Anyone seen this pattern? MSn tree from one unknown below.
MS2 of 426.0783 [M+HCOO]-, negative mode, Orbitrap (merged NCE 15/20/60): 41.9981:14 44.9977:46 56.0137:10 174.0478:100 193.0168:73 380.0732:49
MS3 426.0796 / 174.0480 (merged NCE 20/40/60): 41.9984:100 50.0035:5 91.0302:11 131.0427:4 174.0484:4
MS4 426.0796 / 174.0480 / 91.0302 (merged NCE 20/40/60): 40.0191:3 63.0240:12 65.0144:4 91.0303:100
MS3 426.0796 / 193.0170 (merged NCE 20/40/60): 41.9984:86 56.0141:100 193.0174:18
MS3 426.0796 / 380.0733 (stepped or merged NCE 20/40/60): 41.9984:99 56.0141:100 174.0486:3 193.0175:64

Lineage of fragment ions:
C17H15ClF2N5O4-, minus C11H9ClN2O3 gives C6H6F2N3O-, minus CH3F2NO gives C5H3N2-
C17H15ClF2N5O4-, minus CH2O2 gives C16H13ClF2N5O2-
{"formula": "C16H14ClF2N5O2", "smiles": "Cn1cc(C(=O)NCCc2nc(-c3ccc(Cl)cc3)no2)c(C(F)F)n1"}
